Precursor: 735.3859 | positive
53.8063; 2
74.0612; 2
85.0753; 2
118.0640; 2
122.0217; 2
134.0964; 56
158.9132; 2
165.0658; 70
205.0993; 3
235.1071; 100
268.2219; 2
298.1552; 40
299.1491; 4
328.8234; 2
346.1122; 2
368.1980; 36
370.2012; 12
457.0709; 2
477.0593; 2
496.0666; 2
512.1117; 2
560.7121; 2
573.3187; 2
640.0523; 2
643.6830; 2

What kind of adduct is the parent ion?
[2M+H]+
MolecularFormula:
C21H25N3O3
Top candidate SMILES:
CN1CCN(C(=O)c2ccnc(OC3CCOC3)c2)C(c2ccccc2)C1
Compound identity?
4-methyl-1-[2-(oxolan-3-yloxy)pyridine-4-carbonyl]-2-phenylpiperazine
Instrument:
Bruker timsTOF Pro 2
Which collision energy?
60 eV
CCS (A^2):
256.7
